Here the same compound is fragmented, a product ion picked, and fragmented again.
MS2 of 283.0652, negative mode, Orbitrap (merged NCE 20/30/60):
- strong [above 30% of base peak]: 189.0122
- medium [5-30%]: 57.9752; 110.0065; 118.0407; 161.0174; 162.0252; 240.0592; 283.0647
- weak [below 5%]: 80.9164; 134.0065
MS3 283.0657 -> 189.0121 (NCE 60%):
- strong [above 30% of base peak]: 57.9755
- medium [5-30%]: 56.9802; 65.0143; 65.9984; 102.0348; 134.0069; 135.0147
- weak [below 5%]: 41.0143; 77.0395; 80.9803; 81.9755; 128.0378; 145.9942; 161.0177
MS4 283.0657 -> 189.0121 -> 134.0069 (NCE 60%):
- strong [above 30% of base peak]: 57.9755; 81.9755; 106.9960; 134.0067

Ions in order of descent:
C14H11N4OS- -(C5H6N2)-> C9H5N2OS- -(C2HNO)-> C7H4NS-
What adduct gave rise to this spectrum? [M-H]-. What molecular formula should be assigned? C14H12N4OS. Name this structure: Nolatrexed. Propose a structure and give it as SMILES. c1cc(Sc2c(C)ccc3[nH]c(N)nc(=O)c23)ccn1.
